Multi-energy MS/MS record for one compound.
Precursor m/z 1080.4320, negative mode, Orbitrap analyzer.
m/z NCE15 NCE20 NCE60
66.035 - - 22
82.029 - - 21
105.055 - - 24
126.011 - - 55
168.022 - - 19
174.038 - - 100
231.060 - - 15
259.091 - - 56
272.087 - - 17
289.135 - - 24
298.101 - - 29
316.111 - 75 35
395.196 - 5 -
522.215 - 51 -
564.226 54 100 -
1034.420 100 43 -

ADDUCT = [M+HCOO]-
FRAGMENTS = 298.101 C16H16N3OS-, 259.091 C14H15N2OS-, 231.060 C12H11N2OS-, 126.011 C6H5ClN-, 82.029 C4H4NO-, 66.035 C4H4N-
FORMULA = C55H66ClN7O9S
NAME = MZP-54
SMILES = c1cc(Cl)ccc1NC1CC(C)N(C(C)=O)c2ccc(-c3ccc(C(=O)NCCOCCOCCOCC(=O)NC(C(=O)N4CC(O)CC4C(=O)NCc4ccc(-c5scnc5C)cc4)C(C)(C)C)cc3)cc21
